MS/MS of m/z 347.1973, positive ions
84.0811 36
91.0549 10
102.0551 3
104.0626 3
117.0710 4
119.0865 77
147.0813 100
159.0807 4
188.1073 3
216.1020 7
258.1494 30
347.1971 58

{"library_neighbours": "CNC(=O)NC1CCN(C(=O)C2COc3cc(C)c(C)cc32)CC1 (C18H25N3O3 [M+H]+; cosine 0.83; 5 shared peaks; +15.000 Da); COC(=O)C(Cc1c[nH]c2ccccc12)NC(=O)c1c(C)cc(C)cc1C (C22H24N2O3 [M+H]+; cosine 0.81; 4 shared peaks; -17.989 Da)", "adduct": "[M+H]+", "neutral_mass": "346.1893", "candidate_formulas": "C19H26N2O4 (+2.2 ppm), C19H26F4O (-5.6 ppm), C19H29ClF2O (+7.3 ppm), C10H25F3N8S (+7.3 ppm); 39 CHNOPSFCl formulas within 10 ppm", "formula": "C19H26N2O4", "fragments": "147.0813 C10H11O+; 119.0865 C9H11+; 84.0811 C5H10N+", "diagnostic_ions": "91.0549 = benzyl/tropylium; 84.0811 = tetrahydropyridinium (piperidine type)", "smiles": "Cc1cc2c(cc1C)C(C(=O)N1CCC(N(C)CC(=O)O)CC1)CO2", "instrument": "Bruker timsTOF Pro 2", "collision_energy": "20/40/60 eV combined", "ccs": "180.0"}
